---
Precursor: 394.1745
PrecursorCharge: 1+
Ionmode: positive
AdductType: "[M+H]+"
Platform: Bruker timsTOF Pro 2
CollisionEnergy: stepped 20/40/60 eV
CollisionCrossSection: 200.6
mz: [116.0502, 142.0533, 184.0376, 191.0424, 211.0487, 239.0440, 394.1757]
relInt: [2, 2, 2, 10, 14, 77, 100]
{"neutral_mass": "393.1664", "precursor_ion": "C20H23F3N3O2+", "fragments": "239.0440 C11H6F3N2O+; 211.0487 C10H6F3N2+", "formula": "C20H22F3N3O2", "rdbe": "10", "groups": "amide, benzene ring, piperidine, pyrazole, trifluoromethyl", "smiles": "O=C(c1ccc(-n2ccc(C(F)(F)F)n2)cc1)N1CCC2(CCOCC2)CC1"}
